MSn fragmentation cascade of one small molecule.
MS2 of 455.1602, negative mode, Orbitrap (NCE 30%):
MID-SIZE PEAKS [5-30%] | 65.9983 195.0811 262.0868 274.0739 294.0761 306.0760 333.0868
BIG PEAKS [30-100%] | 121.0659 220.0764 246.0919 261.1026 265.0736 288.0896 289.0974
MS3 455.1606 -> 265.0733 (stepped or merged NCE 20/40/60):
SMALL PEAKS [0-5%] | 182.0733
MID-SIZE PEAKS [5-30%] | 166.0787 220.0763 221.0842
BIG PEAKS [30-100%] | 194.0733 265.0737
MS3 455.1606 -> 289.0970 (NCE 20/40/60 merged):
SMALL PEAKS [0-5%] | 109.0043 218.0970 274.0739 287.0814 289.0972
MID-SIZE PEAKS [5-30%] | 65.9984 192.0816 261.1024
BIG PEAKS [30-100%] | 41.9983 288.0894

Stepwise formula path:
C27H23N2O5- -(C9H10O3)-> C18H13N2O2-
ADDUCT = [M-H]-
FORMULA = C27H24N2O5
CLASS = Benzenoids > Benzene and substituted derivatives > Biphenyls and derivatives
SMILES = c1(NC(=O)OC(C)c2ccccc2)c(C)noc1-c1ccc(-c2ccc(CC(=O)O)cc2)cc1
